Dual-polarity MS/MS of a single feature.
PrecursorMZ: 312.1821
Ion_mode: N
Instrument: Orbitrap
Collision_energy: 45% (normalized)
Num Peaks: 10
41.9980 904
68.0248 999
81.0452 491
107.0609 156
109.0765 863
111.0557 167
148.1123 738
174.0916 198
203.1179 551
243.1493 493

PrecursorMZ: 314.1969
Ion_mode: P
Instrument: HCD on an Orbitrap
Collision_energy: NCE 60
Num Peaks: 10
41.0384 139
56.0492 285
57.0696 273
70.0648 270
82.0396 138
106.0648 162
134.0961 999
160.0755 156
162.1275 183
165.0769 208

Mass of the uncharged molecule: 313.1894 from 312.1821 as [M-H]-; 313.1896 from 314.1969 as [M+H]+.
- Which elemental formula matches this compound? C17H23N5O
- Fragment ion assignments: from the [M-H]- precursor, 203.1179 C12H15N2O-, 148.1123 C10H14N-, 109.0765 C6H9N2-, 68.0248 C2H2N3-, 41.9980 CNO-
- Inferred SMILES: CC(C)(C)c1ccc(NC(=O)N2CC(Cn3ccnn3)C2)cc1
